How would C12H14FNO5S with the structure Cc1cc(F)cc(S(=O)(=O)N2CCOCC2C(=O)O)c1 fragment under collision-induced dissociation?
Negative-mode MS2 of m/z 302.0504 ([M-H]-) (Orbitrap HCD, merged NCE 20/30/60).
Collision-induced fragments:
63.962 8 O2S-
64.970 10 HO2S-
89.039 7 C7H5-
109.045 56 C7H6F-
123.061 8
125.040 100
173.007 75
189.002 8
214.034 22 C9H9FNO2S-
302.050 21 C12H13FNO5S-
